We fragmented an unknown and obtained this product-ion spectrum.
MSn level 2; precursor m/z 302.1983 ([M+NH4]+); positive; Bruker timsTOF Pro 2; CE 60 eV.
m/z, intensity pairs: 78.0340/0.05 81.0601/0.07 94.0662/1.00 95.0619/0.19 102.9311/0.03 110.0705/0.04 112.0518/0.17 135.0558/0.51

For [M+NH4]+ the neutral molecule weighs 302.1983 - 18.0338 = 284.1645.
Within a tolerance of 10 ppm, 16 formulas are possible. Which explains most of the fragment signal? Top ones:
C13H21FN4O2 -1.3 ppm, 70%
C16H20N4O +2.7 ppm, 95%
C9H17FN10 +8.1 ppm, 87%
Only C16H20N4O explains m/z 112.0518, assigning it to C4H6N3O+; C9H17FN10 does not.
Formula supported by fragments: C16H20N4O, +2.7 ppm, RDBE 9.
With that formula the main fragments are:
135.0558 C7H7N2O+, loss of C9H17N3
112.0518 C4H6N3O+, loss of C12H18N2
110.0705 C5H8N3+, loss of C11H16N2O
94.0662 C6H8N+, loss of C10H16N4O
78.0340 C5H4N+, loss of C11H20N4O
Substructures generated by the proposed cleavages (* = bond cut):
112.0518 *C(*)(O)Cn1ccnn1
Name: 1-(3-phenylprop-2-en-1-yl)-3-[(1H-1,2,3-triazol-1-yl)methyl]pyrrolidin-3-ol; Formula: C16H20N4O; SMILES: OC1(Cn2ccnn2)CCN(CC=Cc2ccccc2)C1
Chiral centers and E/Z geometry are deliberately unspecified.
